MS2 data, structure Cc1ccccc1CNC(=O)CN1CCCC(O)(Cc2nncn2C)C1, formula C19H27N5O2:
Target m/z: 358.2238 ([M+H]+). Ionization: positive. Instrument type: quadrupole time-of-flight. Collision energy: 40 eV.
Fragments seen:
Product m/z;rel. int. (%)
94.066;5
96.081;4
98.072;28
105.070;59
108.081;6
110.072;3
110.097;5
112.076;90
148.088;6
150.103;3
155.082;2
162.103;5
164.119;3
166.098;6
178.098;4
191.129;27
209.140;12
257.165;100
261.160;8
340.213;2
